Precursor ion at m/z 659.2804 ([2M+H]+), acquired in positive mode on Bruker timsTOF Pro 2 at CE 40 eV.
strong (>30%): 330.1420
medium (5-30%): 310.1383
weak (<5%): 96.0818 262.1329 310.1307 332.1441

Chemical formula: C15H18F3N3O2. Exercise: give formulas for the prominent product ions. 330.1420 C15H19F3N3O2+; 96.0818 C6H10N+. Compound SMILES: O=C(C1CCc2[nH]nc(C(F)(F)F)c2C1)N1CC(O)(C2CC2)C1.
